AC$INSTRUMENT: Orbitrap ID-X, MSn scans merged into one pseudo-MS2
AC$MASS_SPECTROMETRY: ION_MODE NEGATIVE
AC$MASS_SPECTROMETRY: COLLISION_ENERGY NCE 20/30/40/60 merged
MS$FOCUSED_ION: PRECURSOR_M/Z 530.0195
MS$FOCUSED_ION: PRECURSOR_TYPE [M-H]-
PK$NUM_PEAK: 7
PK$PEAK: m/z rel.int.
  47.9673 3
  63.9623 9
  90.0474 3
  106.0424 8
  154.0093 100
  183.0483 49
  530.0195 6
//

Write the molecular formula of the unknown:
C23H18Cl2F3NO4S
Structure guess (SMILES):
CCS(=O)(=O)c1ccc(CC(=O)Nc2cc(Cl)c(-c3ccccc3OC(F)(F)F)c(Cl)c2)cc1
